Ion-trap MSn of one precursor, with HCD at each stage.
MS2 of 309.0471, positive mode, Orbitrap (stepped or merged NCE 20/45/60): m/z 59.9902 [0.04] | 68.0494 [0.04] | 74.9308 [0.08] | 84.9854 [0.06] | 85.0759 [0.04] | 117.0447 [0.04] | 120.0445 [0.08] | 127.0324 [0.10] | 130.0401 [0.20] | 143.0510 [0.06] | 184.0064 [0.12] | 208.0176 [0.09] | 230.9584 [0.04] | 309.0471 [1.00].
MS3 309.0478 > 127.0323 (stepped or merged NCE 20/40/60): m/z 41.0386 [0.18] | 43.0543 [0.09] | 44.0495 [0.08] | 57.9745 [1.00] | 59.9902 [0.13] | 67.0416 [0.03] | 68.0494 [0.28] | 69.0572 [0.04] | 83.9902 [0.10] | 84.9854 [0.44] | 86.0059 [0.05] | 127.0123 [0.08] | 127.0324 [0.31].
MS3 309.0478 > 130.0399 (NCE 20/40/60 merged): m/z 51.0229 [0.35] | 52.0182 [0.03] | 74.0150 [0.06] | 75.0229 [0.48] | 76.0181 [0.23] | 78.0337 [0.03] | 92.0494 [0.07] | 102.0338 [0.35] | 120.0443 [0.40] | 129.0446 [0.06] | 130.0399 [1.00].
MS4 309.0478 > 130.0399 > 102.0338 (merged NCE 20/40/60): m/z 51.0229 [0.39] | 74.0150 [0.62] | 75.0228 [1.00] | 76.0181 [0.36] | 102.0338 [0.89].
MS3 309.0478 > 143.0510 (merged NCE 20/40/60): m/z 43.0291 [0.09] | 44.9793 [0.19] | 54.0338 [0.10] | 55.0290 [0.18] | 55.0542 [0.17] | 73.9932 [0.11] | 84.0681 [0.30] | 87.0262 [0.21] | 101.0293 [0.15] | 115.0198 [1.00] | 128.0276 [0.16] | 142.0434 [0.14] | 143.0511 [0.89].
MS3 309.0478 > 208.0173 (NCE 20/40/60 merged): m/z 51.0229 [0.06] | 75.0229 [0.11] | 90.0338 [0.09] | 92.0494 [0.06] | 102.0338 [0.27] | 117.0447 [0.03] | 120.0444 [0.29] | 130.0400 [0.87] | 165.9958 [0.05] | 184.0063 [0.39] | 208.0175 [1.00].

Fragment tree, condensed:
C12H13N4O2S2+ -(C7H6N2O2S)-> C5H7N2S+
C12H13N4O2S2+ -(C7H4NO2S)-> C5H9N3S+
adduct: [M+H]+
formula: C12H12N4O2S2
smiles: CCCc1nnc(NC2=NS(=O)(=O)c3ccccc32)s1
